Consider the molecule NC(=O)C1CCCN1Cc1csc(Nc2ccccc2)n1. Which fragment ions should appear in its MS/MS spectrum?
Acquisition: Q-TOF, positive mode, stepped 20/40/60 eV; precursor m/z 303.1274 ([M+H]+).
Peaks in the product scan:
- >30%: 189.0487
- 5-30%: 303.1281,258.1064,191.0481,156.0686,150.0244,149.0172,145.0764,115.0870,77.0387
- <5%: 167.1187,162.0380,130.0656,128.0497,122.0062,119.0606,70.0654
